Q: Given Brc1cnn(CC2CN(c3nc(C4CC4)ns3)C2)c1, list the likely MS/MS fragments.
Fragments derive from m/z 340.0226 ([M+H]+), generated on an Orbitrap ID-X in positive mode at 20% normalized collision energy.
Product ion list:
340.0226:999[C12H15BrN5S+] 198.9868:59[C7H8BrN2+] 194.0749:138[C9H12N3S+] 154.0434:27[C6H8N3S+] 127.0325:24[C5H7N2S+] 100.0216:24
